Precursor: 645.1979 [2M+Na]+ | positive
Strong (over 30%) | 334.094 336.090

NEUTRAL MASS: 311.1037
FORMULA: C14H18ClN3O3
INSTRUMENT: Bruker timsTOF Pro 2
COLLISION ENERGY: stepped 20/40/60 eV
CCS: 234.9
